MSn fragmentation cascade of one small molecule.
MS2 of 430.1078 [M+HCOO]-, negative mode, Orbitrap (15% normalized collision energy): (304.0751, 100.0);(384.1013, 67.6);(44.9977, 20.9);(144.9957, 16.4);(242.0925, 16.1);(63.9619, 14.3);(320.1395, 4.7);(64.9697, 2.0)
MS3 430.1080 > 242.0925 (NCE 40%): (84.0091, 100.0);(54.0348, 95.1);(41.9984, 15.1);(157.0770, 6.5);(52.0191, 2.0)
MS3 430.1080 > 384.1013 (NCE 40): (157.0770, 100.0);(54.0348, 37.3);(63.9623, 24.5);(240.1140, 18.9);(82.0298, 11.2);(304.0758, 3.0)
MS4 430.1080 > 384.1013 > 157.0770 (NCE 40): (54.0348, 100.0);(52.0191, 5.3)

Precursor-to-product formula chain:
C20H20N3O6S- -(CH2O2)-> C19H18N3O4S- -(C9H9NO4S)-> C10H9N2-
Question: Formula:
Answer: C19H19N3O4S
Question: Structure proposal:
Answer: Cn1nc(-c2ccccc2)cc1C(=O)N1CC(S(=O)(=O)Cc2ccco2)C1
